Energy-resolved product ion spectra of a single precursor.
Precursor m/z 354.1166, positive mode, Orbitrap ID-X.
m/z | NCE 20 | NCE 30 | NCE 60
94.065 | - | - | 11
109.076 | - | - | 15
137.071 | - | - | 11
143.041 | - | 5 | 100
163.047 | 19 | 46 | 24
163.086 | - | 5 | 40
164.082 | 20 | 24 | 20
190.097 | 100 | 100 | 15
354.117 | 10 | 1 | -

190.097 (C10H12N3O+) dominates at low energy and 143.041 (C6H5F2N2+) at high energy.
1. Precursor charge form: [M+H]+
2. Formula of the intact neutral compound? C15H14F3N5O2
3. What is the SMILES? Cc1ccc(-c2noc(C(C)n3ccc(C(F)(F)F)n3)n2)c(=O)n1C
